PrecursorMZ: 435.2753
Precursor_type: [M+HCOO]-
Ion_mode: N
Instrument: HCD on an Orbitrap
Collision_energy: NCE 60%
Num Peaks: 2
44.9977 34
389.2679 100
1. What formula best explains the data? C24H38O4
2. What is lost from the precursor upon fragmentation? CH2O2 (formic acid from the adduct) to 389.2679
3. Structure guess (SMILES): CC(CCC(=O)O)C1CCC2C3C(=O)CC4CC(O)CCC4(C)C3CCC12C
4. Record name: 3a,7k-chenodeoxy-cholic-acid
